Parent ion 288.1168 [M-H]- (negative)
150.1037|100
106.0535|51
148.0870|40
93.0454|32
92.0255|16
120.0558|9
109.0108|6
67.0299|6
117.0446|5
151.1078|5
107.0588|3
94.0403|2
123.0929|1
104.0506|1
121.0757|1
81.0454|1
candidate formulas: C17H20ClNO (+2.5 ppm), C15H19N3OS (-2.8 ppm), C11H22ClF2NO3 (-5.4 ppm), C12H20ClF4N (+7.0 ppm), C20H16FN (-9.0 ppm); 26 CHNOPSFCl formulas within 10 ppm
formula: C15H19N3OS
fragments: 150.1037 C8H12N3-, 148.0870 C8H10N3-, 106.0535 C6H6N2-
smiles: Cc1ccc(CC(=O)N2CCCCC2c2ncc[nH]2)s1
instrument: Bruker timsTOF Pro 2
collision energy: 60 eV
ccs: 172.2
